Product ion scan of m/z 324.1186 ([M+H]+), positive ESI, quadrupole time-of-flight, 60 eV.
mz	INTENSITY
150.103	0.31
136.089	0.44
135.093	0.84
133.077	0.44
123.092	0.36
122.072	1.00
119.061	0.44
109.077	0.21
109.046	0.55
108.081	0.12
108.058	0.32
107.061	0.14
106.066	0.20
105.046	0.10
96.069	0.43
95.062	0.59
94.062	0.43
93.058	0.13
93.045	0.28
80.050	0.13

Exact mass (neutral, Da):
323.1104
What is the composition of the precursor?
C15H19FN3O2S+
Determine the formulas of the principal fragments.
109.046 C7H6F+, 107.061 C6H7N2+, 96.069 C5H8N2+, 93.058 C6H7N+, 93.045 C5H5N2+
Annotate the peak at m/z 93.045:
C5H5N2+
The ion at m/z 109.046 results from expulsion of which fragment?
C8H13N3O2S
What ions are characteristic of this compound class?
109.046 = fluorobenzyl
From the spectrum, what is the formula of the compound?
C15H18FN3O2S
What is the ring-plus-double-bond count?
8
What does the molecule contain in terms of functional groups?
sulfonamide; benzene ring; pyrazole; aryl fluoride
Name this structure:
1-(2-fluorophenyl)-N-(1-methyl-4,5,6,7-tetrahydro-1H-indazol-4-yl)methanesulfonamide
Q: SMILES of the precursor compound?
Cn1ncc2c1CCCC2NS(=O)(=O)Cc1ccccc1F
